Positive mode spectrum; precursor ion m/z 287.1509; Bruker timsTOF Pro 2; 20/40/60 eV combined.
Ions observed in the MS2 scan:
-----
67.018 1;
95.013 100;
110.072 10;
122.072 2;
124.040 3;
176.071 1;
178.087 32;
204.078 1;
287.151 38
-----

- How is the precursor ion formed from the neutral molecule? [M+H]+
- From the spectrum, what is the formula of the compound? C15H18N4O2
- Candidate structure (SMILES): CN(c1cccnn1)C1CCN(C(=O)c2ccoc2)CC1
